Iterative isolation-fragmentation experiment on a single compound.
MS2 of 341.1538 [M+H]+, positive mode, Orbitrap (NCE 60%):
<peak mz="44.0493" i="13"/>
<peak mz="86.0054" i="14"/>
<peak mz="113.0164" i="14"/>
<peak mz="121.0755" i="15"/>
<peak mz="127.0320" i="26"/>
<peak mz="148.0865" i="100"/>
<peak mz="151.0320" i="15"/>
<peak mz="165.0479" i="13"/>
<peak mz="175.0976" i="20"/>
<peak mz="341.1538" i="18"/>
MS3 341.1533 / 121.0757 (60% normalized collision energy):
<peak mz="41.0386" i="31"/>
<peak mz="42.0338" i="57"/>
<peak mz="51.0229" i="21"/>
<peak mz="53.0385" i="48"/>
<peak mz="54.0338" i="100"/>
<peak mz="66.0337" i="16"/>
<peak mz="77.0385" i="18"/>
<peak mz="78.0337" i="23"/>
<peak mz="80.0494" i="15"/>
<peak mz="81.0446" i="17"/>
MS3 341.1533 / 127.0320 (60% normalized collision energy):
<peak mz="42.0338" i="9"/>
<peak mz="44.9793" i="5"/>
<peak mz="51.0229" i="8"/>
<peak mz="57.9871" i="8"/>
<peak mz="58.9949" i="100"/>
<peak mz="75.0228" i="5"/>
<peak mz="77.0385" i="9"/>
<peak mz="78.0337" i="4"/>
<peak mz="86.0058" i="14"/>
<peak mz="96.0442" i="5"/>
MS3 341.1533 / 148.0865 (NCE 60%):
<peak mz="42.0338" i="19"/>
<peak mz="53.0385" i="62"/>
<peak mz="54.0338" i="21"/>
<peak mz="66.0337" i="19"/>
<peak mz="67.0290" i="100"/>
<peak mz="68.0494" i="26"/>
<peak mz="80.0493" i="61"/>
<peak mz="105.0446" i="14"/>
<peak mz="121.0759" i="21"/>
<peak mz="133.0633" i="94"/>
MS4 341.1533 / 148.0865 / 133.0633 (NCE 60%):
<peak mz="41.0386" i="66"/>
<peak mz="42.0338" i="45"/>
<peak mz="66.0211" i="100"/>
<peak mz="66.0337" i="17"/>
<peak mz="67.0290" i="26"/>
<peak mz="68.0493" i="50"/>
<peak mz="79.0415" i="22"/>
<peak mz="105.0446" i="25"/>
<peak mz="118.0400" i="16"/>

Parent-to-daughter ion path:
C17H21N6S+, minus C12H14N4 gives C5H7N2S+
C17H21N6S+, minus C9H11N3S gives C8H10N3+, minus CH3 gives C7H7N3+
- Give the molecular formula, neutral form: C17H20N6S
- Suggested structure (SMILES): Cc1cc(N2CC3CN(c4nccs4)CC3C2)n2nc(C)cc2n1
- Putative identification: 2-(5-{2,5-dimethylpyrazolo[1,5-a]pyrimidin-7-yl}-octahydropyrrolo[3,4-c]pyrrol-2-yl)-1,3-thiazole
